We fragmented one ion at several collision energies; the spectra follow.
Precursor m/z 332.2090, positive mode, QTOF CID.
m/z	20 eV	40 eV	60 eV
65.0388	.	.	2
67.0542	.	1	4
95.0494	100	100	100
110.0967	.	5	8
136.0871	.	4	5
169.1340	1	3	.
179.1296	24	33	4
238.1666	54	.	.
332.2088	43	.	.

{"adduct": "[M+H]+", "fragments": "238.1666 C11H20N5O+; 179.1296 C9H15N4+; 95.0494 C6H7O+", "formula": "C17H25N5O2", "smiles": "Cc1ccc(CN(C)C(=O)CN2CCCC(Cn3cncn3)C2)o1", "name": "N-methyl-N-[(5-methylfuran-2-yl)methyl]-2-{3-[(1H-1,2,4-triazol-1-yl)methyl]piperidin-1-yl}acetamide"}
